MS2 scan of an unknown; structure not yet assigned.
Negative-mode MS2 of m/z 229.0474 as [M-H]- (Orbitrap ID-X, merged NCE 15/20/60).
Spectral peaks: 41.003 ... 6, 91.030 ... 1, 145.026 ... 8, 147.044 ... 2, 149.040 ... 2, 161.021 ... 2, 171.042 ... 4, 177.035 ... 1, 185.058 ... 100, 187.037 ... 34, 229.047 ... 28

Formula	C11H9F3O2
Smiles	O=C(O)C1(c2cccc(C(F)(F)F)c2)CC1
